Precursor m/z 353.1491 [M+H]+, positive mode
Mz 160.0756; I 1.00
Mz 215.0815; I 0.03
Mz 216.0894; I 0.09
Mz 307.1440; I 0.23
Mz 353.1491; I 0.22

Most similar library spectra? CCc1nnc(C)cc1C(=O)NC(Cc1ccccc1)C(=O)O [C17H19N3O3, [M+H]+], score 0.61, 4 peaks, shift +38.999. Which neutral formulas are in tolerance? C20H20N2O4 (-1.4 ppm), C20H26ClFS (-2.7 ppm), C10H21ClF4N6O (+4.8 ppm); 37 CHNOPSFCl formulas within 5 ppm. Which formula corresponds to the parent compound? C20H20N2O4. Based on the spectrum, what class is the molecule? Carboxylic acids and derivatives / Amino acids, peptides, and analogues. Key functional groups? carboxylic acid, amide, methoxy, benzene ring, indole. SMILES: COc1ccc2c(ccn2CC(=O)NC(Cc2ccccc2)C(=O)O)c1. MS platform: Orbitrap ID-X. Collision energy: 20% (normalized).
